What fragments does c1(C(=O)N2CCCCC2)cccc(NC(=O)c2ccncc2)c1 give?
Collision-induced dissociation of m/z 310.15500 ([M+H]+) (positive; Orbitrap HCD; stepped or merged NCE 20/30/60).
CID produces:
strong (>30%): 197.07066 225.06586 310.15489
medium (5-30%): 65.03825 69.06955 93.03312 106.02848 169.07582
weak (<5%): 215.08150
